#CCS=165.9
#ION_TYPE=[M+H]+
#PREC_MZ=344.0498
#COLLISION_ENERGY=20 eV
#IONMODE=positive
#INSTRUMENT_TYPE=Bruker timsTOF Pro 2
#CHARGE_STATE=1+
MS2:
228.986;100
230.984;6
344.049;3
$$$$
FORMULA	C14H18BrNO4
FRAGMENTS	228.986 C9H10BrO2+
GROUPS	carboxylic acid; methoxy; tertiary amine; benzene ring; pyrrolidine; aryl bromide
SMILES	COc1ccc(CN2CCCC2C(=O)O)c(Br)c1OC
